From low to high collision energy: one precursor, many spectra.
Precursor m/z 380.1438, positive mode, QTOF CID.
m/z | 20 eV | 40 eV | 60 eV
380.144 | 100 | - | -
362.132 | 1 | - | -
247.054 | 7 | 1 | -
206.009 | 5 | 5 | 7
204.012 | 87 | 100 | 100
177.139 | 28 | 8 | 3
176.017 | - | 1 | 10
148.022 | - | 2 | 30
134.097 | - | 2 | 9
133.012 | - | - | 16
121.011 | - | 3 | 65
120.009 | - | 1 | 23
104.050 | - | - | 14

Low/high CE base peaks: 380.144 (C21H22N3O2S+) / 204.012 (C10H6NO2S+).
What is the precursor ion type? [M+H]+
Can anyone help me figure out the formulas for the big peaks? 204.012 C10H6NO2S+; 177.139 C11H17N2+; 148.022 C8H6NS+; 120.009 C6H2NO2+; 104.050 C7H6N+
Candidate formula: C21H21N3O2S
Report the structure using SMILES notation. Cc1cccc(N2CCN(C(=O)c3ccc(-c4cccs4)[nH]c3=O)CC2)c1
